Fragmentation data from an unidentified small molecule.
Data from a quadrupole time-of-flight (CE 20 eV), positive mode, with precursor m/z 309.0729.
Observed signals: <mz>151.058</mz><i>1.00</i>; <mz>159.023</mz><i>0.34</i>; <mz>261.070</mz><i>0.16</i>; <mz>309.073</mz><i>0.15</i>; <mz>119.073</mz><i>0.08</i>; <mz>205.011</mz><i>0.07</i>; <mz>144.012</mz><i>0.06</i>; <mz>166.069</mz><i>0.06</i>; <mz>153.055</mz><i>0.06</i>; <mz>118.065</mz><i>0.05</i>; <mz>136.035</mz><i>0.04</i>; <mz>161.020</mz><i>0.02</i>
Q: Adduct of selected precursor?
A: [M+H]+
Q: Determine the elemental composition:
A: C14H16N2O2S2
Q: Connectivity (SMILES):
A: CSCC(NS(=O)(=O)c1cccnc1)c1ccccc1
